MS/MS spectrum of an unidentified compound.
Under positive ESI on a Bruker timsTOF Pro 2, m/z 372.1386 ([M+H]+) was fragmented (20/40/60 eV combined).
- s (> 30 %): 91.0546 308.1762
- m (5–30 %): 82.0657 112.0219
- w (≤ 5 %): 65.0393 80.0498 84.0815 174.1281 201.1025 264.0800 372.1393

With [M+H]+ as the ion type, we get M = 372.1386 - 1.0073 = 371.1313.
Candidates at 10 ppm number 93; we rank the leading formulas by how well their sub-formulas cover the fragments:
C16H22FN3O4S -0.5 ppm, 100%
C17H26NO4PS -1.9 ppm, 100%
C18H26ClNO3S -2.3 ppm, 100%
C19H21N3O3S +2.6 ppm, 100%
Coverage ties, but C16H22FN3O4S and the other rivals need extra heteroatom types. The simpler C19H21N3O3S is right (+2.6 ppm; RDBE 11).
Peak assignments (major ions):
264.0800 C12H14N3O2S+, loss of C7H8O
112.0219 C5H6NS+, loss of C14H16N2O3
91.0546 C7H7+, loss of C12H15N3O3S; benzyl/tropylium
82.0657 C5H8N+, loss of C14H14N2O3S
Rough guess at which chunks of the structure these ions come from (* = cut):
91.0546 *Cc1ccccc1
82.0657 *C1CCN(*)CC1
Answer: C19H21N3O3S, O=c1[nH]c2ccccc2n1C1CCN(S(=O)(=O)Cc2ccccc2)CC1
